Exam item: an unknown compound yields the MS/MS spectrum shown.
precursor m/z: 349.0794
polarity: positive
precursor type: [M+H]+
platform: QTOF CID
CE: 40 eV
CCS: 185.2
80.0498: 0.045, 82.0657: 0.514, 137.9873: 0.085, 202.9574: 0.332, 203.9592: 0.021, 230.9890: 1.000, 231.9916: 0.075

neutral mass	348.0711
precursor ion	C14H19ClFN2O3S+
fragments	230.9890 C9H8ClO3S+, 202.9574 C7H4ClO3S+, 82.0657 C5H8N+, 80.0498 C5H6N+
formula	C14H18ClFN2O3S
rdbe	6
groups	amide, secondary amine, benzene ring, piperidine, aryl chloride
smiles	CCS(=O)(=O)c1ccc(Cl)c(C(=O)NC2CCNCC2F)c1
